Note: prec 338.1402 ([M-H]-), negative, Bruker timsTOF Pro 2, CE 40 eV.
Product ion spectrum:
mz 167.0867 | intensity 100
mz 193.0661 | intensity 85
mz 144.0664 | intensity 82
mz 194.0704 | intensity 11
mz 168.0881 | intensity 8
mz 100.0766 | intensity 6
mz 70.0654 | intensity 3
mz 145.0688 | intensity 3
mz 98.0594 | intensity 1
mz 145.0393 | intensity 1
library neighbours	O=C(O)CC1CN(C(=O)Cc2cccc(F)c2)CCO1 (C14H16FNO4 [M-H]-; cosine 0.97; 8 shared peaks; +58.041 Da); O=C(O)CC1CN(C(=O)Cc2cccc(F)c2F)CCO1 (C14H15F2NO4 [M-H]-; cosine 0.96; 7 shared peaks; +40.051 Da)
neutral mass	339.1471
candidate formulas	C11H23FN5O4P (+0.9 ppm), C20H21NO4 (+1.2 ppm), C13H18FN7O3 (+5.8 ppm), C12H23ClF5N3 (-7.6 ppm), C15H19F2N5O2 (-9.4 ppm); 47 CHNOPSFCl formulas within 10 ppm
formula	C20H21NO4
smiles	O=C(O)CC1CN(C(=O)Cc2ccc(-c3ccccc3)cc2)CCO1
